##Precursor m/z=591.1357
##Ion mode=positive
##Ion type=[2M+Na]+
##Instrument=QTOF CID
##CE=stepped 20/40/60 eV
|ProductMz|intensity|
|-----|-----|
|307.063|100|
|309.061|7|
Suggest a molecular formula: C14H12N4OS
Fragmentation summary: 307.063 C14H12N4NaOS+
